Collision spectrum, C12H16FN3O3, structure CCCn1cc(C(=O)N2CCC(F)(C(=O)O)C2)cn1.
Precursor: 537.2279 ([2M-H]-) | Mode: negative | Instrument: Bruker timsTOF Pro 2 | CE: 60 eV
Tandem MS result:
[109.0768,16] C6H9N2-, [152.0828,100] C7H10N3O-, [164.0826,8] C8H10N3O-, [204.1137,69] C11H14N3O-
[224.1204,8] C11H15FN3O-, [248.1046,12] C12H14N3O3-
